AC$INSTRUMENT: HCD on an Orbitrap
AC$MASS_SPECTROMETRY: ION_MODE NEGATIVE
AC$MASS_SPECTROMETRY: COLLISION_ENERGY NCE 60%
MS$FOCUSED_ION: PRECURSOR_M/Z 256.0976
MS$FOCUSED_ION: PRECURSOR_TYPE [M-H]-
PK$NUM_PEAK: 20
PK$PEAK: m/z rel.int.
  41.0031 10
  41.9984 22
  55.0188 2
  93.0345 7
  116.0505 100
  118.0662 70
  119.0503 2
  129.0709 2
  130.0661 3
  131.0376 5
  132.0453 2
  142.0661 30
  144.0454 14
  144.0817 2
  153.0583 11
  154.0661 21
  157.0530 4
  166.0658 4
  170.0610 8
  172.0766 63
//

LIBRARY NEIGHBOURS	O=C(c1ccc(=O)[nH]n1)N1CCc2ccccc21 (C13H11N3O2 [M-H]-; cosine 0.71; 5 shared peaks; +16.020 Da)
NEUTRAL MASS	257.1052
FORMULA	C15H15NO3
FRAGMENTS	172.0766 C11H10NO-, 142.0661 C10H8N-, 118.0662 C8H8N-, 116.0505 C8H6N-, 41.9984 CNO-
DIAGNOSTIC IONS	41.9984 = cyanate
NAME	1-{spiro[2.2]pentane-1-carbonyl}-2,3-dihydro-1H-indole-3-carboxylic acid
SMILES	O=C(O)C1CN(C(=O)C2CC23CC3)c2ccccc21
